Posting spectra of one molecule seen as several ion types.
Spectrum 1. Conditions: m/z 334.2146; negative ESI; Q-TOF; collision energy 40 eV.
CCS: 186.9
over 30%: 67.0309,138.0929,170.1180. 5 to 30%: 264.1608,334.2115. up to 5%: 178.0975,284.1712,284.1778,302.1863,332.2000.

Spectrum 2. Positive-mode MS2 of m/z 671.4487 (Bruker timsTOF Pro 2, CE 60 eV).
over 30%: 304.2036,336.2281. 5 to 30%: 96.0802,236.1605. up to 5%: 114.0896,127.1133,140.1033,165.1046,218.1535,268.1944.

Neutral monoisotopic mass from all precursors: 335.2219 from 334.2146 as [M-H]-, 335.2207 from 671.4487 as [2M+H]+.
MolecularFormula: C18H29N3O3
Exercise: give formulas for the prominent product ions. from the [2M+H]+ precursor, 336.2281 C18H30N3O3+; 304.2036 C17H26N3O2+; 218.1535 C14H20NO+; 114.0896 C6H12NO+; 96.0802 C6H10N+
Annotated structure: COC1(C(=O)NC2CC(Cn3ccnc3)CC2O)CCCCCC1
Name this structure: rac-N-[(1R,2R)-2-hydroxy-4-[(1H-imidazol-1-yl)methyl]cyclopentyl]-1-methoxycycloheptane-1-carboxamide
